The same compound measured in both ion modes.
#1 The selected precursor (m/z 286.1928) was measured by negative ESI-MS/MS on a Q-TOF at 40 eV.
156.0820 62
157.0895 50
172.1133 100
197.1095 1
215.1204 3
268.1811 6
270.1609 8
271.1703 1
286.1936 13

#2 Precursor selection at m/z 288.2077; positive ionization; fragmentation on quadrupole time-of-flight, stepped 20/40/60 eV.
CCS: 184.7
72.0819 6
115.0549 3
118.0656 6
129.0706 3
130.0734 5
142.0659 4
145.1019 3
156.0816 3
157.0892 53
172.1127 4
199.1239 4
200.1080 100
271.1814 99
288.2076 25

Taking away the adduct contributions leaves 287.2001 from 286.1928 as [M-H]-; 287.2004 from 288.2077 as [M+H]+.
{"formula": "C17H25N3O", "fragments": "from the [M-H]- precursor, 270.1609 C16H20N3O-; 268.1811 C17H22N3-; 172.1133 C12H14N-; 157.0895 C11H11N-; 156.0820 C11H10N-", "smiles": "CC(C)(CN)NC(=O)c1cc2cc(C(C)(C)C)ccc2[nH]1"}
